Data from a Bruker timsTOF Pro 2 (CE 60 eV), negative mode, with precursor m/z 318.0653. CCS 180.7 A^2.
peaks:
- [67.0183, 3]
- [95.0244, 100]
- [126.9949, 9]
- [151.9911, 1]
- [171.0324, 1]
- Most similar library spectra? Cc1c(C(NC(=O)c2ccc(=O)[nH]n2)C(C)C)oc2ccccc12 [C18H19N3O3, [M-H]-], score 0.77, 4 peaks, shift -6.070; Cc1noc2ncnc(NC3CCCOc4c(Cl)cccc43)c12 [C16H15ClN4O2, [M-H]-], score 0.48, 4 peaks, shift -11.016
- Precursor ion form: [M-H]-
- Suggest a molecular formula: C15H14ClN3O3
- Any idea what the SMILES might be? O=C(NC1CCCOc2cc(Cl)ccc21)c1ccc(=O)[nH]n1
